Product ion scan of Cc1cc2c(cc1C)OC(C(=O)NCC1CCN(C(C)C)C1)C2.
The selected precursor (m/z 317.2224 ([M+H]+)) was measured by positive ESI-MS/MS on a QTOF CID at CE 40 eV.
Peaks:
m/e,Height
82.0663,0.057
84.0818,0.174
91.0554,0.030
101.1085,0.085
111.0929,0.049
112.1130,0.108
119.0865,0.477
124.1130,0.093
126.1285,0.091
147.0811,1.000
149.0969,0.112
175.0758,0.062
178.1233,0.031
258.1491,0.023
275.1764,0.194
317.2235,0.326
